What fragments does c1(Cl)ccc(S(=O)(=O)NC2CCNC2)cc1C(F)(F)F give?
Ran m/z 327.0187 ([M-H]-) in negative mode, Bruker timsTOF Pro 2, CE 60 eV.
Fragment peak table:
63.964; 158 (O2S-)
64.970; 461 (HO2S-)
144.019; 175 (C7H3F3-)
159.006; 304
178.988; 999 (C7H3ClF3-)
193.998; 577
194.003; 130
194.981; 124
CCS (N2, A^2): 165.0
